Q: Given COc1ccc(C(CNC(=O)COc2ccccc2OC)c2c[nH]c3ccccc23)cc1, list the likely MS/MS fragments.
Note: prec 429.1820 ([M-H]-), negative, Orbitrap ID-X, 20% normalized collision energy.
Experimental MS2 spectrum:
over 30%: 429.179, 180.065
5 to 30%: 393.179, 170.081, 149.023, 148.039, 123.044, 122.060, 108.021, 61.988
up to 5%: 166.050, 81.034
